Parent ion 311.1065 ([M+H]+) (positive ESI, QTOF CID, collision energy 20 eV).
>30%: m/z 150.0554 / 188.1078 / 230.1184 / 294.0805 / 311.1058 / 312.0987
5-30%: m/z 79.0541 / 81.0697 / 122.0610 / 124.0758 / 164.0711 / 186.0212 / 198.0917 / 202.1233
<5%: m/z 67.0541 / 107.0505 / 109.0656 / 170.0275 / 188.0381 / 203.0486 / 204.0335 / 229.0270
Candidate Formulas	C14H18N2O4S (+1.6 ppm), C12H21ClFN2O2P (-6.8 ppm), C16H16F2O4 (-7.9 ppm); 55 CHNOPSFCl formulas within 10 ppm
Formula	C14H18N2O4S
Fragments	294.0805 C14H16NO4S+; 230.1184 C14H16NO2+; 202.1233 C13H16NO+; 198.0917 C13H12NO+; 188.1078 C12H14NO+; 164.0711 C9H10NO2+; 150.0554 C8H8NO2+; 81.0697 C6H9+
Smiles	COc1ccc(S(N)(=O)=O)cc1NC(=O)CC1C=CCC1
Name	2-(cyclopent-2-en-1-yl)-N-(2-methoxy-5-sulfamoylphenyl)acetamide
